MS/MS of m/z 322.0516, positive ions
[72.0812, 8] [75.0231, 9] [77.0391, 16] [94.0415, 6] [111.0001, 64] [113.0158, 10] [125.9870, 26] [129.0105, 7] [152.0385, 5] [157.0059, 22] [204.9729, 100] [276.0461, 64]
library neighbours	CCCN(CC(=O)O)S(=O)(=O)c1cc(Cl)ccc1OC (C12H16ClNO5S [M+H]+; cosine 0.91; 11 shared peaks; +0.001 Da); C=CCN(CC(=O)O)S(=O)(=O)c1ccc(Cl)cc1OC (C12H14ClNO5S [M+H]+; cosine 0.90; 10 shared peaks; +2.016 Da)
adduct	[M+H]+
formula	C12H16ClNO5S
neutral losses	CH2O2 (formic acid (or H2O + CO)) to 276.0461
smiles	CCCN(CC(=O)O)S(=O)(=O)c1ccc(Cl)cc1OC
name	2-(N-propyl-4-chloro-2-methoxybenzenesulfonamido)acetic acid
instrument	Bruker timsTOF Pro 2
collision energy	stepped 20/40/60 eV
ccs	163.5
